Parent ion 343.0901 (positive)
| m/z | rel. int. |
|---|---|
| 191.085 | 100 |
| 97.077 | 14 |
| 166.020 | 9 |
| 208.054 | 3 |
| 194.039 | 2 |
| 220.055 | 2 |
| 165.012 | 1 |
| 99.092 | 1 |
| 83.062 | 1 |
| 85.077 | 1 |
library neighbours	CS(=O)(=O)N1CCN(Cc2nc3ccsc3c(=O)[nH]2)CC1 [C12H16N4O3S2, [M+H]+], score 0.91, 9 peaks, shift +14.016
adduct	[M+H]+
candidate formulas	C20H16ClFO2 (+1.6 ppm), C19H16FO3P (+2.1 ppm), C13H18N4O3S2 (+2.3 ppm), C12H20ClFN2O4S (+3.5 ppm); 105 CHNOPSFCl formulas within 10 ppm
formula	C13H18N4O3S2
smiles	CCS(=O)(=O)N1CCN(Cc2nc3ccsc3c(=O)[nH]2)CC1
name	2-{[4-(ethanesulfonyl)piperazin-1-yl]methyl}-3H,4H-thieno[3,2-d]pyrimidin-4-one
instrument	Bruker timsTOF Pro 2
collision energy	40 eV
ccs	172.3
